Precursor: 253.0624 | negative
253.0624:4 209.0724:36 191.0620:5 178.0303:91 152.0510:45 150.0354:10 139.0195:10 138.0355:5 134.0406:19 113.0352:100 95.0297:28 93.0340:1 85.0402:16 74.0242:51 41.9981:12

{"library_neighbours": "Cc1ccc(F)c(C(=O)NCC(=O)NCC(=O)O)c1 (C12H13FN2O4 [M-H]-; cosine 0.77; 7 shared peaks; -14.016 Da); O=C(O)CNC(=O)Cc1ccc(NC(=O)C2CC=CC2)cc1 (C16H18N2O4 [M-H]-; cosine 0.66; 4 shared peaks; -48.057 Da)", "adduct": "[M-H]-", "formula": "C11H11FN2O4", "diagnostic_ions": "74.0242 = glycinate, 41.9981 = cyanate", "smiles": "O=C(O)CNC(=O)CNC(=O)c1ccc(F)cc1", "instrument": "Orbitrap ID-X", "collision_energy": "NCE 30%"}
